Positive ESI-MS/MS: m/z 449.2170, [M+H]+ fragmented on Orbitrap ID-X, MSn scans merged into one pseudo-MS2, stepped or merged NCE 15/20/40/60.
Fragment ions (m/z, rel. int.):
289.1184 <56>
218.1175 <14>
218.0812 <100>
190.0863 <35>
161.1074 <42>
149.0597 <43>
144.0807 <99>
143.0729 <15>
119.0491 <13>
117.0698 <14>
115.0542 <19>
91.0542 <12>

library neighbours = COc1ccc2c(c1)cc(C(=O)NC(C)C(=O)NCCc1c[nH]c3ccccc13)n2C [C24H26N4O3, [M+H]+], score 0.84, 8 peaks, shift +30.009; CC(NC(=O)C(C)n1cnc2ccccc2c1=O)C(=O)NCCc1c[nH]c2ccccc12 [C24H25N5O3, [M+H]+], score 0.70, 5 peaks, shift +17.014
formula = C25H28N4O4
smiles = COc1ccc(OC)c2c1cc(C(=O)NC(C)C(=O)NCCc1c[nH]c3ccccc13)n2C
